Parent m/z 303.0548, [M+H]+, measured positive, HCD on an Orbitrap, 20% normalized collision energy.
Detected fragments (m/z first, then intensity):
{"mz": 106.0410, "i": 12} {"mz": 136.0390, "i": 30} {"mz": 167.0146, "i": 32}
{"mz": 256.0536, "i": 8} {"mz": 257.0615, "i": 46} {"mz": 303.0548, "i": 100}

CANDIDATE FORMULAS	C11H4F2N8O (-0.3 ppm), C13H10N4O3S (+0.5 ppm), C11H17Cl2FO4 (-4.2 ppm), C7H13Cl2FN6O2 (+4.7 ppm), C8H10F4N4O2S (+4.8 ppm); 33 CHNOPSFCl formulas within 5 ppm
FORMULA	C13H10N4O3S
SMILES	[nH]1nc(SCc2ccc([N+](=O)[O-])cc2)nc1-c1ccco1
